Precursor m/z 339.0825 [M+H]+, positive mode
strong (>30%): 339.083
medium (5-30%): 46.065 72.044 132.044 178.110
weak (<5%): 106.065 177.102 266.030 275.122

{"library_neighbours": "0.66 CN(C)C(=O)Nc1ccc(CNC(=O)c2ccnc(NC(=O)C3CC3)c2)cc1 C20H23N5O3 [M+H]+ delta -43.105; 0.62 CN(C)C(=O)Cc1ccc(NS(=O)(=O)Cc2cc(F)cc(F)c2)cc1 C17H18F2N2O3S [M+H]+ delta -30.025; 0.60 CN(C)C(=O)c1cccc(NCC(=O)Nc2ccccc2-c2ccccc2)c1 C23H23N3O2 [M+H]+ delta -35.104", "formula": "C15H18N2O3S2", "fragments": "132.044 C8H6NO+, 72.044 C3H6NO+, 46.065 C2H8N+", "smiles": "Cc1ccc(S(=O)(=O)Nc2ccc(CC(=O)N(C)C)cc2)s1", "instrument": "Orbitrap ID-X", "collision_energy": "20% (normalized)"}
